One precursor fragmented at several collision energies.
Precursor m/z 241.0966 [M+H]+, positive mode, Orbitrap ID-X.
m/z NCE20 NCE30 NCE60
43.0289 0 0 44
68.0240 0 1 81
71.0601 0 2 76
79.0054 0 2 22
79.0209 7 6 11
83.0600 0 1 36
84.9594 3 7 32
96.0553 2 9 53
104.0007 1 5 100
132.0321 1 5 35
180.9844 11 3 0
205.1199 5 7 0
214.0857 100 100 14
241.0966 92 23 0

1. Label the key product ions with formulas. 214.0857 C8H13ClN5+; 83.0600 C4H7N2+; 71.0601 C3H7N2+
2. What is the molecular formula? C9H13ClN6
3. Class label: Organoheterocyclic compounds > Triazines > Aminotriazines
4. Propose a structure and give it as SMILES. CCNc1nc(Cl)nc(NC(C)(C)C#N)n1
5. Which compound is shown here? Cyanazine
